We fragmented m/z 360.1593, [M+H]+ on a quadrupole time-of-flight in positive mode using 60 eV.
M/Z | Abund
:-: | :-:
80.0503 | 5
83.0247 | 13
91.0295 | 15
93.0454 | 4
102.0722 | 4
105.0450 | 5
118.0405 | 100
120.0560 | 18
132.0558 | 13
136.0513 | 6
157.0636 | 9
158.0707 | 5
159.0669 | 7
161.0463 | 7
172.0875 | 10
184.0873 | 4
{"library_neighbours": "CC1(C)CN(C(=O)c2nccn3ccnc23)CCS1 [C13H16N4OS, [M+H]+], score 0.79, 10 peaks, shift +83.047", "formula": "C16H18FN7O2", "rdbe": "11", "smiles": "Cc1nnc(N2CC(F)CC2CN(C)C(=O)c2nccn3ccnc23)o1"}
